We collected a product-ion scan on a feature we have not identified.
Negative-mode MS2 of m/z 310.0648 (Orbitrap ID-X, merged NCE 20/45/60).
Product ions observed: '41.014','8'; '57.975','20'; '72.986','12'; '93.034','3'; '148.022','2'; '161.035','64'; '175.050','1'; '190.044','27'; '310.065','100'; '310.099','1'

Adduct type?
[M-H]-
Formula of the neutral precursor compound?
C16H13N3O2S
Proposed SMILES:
O=C(Nc1nnc(Cc2ccccc2)s1)c1ccccc1O
